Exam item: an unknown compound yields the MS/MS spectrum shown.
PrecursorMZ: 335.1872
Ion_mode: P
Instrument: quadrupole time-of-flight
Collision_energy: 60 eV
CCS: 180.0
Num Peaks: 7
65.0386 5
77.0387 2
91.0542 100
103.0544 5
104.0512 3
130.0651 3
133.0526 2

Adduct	[M+H]+
Neutral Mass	334.1794
Precursor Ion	C20H23N4O+
Fragments	91.0542 C7H7+
Formula	C20H22N4O
Smiles	CC(C)(C)c1ccc(NC(=O)c2cn(Cc3ccccc3)nn2)cc1
